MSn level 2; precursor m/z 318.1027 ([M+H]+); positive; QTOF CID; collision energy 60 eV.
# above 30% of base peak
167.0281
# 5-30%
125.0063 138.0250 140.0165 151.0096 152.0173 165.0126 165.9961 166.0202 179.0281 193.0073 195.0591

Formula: C14H15N5O2S
Smiles: CCOc1ccc2nc(NC(=O)CCn3cncn3)sc2c1
